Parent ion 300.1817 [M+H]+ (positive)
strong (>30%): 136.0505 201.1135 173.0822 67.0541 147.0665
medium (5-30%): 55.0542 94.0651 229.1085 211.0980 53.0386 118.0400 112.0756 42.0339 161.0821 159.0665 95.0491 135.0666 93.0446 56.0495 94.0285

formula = C16H21N5O
smiles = C1CC1CNC(=O)C1CCCN(c2ncnc3[nH]ccc23)C1
instrument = Orbitrap ID-X
collision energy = 60% (normalized)
